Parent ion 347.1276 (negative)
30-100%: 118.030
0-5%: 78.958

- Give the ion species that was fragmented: [M+Cl]-
- Neutral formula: C17H20N4O2
- Structural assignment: COC1CC(c2ncc[nH]2)N(CCOc2ccc(C#N)cc2)C1
- MS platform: Bruker timsTOF Pro 2
- CE: 40 eV
- CCS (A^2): 259.4
